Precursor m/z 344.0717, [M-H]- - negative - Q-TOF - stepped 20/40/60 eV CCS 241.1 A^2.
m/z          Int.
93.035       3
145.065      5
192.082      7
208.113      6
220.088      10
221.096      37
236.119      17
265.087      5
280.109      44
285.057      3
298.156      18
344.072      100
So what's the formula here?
C16H15N3O4S
Predicted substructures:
carboxylic acid, aniline nitrogen, sulfonamide, benzene ring, pyrazole
Compound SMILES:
Cc1c2ccc(NS(=O)(=O)c3ccc(C(=O)O)cc3)cc2nn1C
What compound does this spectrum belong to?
4-[(2,3-dimethyl-2H-indazol-6-yl)sulfamoyl]benzoic acid
